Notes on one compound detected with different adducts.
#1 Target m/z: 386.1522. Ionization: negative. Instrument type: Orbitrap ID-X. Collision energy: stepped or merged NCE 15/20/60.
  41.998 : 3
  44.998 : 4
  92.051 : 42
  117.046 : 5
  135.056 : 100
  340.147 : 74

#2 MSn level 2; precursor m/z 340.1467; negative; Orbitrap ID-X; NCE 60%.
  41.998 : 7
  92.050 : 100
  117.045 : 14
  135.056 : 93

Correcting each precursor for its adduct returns 341.1540 from 386.1522 as [M+HCOO]-, 341.1540 from 340.1467 as [M-H]-.
State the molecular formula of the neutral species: C19H20FN3O2. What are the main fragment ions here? from the [M+HCOO]- precursor, 340.147 C19H19FN3O2-; 135.056 C7H7N2O-; 117.046 C7H5N2-; 92.051 C6H6N-. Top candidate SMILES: NC(=O)c1ccc(NC(=O)N2CCCC2Cc2ccc(F)cc2)cc1.
